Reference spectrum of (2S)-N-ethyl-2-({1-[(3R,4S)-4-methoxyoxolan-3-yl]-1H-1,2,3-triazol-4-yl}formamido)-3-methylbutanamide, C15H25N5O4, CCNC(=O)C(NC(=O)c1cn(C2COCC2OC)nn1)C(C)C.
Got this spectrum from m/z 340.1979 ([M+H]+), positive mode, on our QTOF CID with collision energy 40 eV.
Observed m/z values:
69.0348 36 C4H5O+
82.0667 22 C5H8N+
94.0659 45 C6H8N+
101.0606 36 C5H9O2+
111.0927 19 C6H11N2+
112.0764 100 C6H10NO+
122.0609 34
123.0560 34 C6H7N2O+
124.0761 31 C7H10NO+
137.1080 17
139.0877 42 C7H11N2O+
140.1079 18
170.0820 27
196.0726 91 C8H10N3O3+
239.1396 27
267.1460 58 C12H19N4O3+
Ion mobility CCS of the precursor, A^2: 186.4
